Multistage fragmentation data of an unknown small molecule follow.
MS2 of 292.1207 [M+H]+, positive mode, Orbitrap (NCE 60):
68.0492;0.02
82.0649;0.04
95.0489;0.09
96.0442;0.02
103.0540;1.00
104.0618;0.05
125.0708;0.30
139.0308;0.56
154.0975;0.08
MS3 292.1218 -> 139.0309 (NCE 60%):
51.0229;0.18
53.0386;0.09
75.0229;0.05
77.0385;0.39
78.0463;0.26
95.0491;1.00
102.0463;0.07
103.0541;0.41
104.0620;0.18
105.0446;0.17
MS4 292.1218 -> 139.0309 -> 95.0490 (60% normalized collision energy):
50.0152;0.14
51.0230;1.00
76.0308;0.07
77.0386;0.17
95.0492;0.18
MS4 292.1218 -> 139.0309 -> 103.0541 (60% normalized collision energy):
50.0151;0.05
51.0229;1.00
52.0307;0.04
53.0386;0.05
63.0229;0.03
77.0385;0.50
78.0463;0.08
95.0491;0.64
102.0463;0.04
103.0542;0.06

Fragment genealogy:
C15H19ClN3O+ -(C7H11N3O)-> C8H8Cl+ -(ClH)-> C8H7+
Q: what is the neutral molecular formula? C15H18ClN3O
Output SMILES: CC(c1ccc(Cl)cc1)N1CCc2c(n(C)[nH]c2=O)C1
